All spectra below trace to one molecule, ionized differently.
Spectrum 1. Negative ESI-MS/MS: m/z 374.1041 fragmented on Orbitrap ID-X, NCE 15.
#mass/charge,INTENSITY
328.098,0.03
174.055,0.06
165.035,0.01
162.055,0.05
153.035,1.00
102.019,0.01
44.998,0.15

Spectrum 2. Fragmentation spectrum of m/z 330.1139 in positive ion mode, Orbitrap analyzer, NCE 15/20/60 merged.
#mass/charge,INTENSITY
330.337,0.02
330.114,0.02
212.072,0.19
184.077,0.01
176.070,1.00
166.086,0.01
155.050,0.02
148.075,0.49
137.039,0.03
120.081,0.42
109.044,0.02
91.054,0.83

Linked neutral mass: 329.1059 from 374.1041 as [M+HCOO]-; 329.1066 from 330.1139 as [M+H]+
Candidate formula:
C18H16FNO4
Fragmentation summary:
from the [M+H]+ precursor, 212.072 C10H11FNO3+; 176.070 C10H10NO2+; 148.075 C9H10NO+; 120.081 C8H10N+; 91.054 C7H7+
In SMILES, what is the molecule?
O=C(Cc1ccccc1)NCC(=O)OCC(=O)c1ccc(F)cc1
